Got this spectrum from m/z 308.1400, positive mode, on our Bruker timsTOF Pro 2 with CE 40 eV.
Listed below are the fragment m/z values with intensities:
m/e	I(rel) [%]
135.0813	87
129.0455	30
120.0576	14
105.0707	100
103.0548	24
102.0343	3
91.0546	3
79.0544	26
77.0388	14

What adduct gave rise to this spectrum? [M+H]+
Which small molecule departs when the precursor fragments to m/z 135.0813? C9H7N3O
Which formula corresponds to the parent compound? C18H17N3O2
Sum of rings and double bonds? 12
What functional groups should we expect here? amide, methoxy, benzene ring
Structure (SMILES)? COc1ccccc1CCNC(=O)c1cnc2ccccc2n1
